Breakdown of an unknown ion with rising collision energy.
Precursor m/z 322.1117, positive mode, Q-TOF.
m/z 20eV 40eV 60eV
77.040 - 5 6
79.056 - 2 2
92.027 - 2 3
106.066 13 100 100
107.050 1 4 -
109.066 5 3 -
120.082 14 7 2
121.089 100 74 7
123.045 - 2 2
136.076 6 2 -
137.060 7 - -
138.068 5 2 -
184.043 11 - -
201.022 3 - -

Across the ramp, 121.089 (C8H11N+) is the base peak at the low end and 106.066 (C7H8N+) at the high end.
1. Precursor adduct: [M+H]+
2. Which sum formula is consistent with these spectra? C16H19NO4S
3. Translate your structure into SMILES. CCc1ccccc1NS(=O)(=O)c1cc(OC)ccc1OC
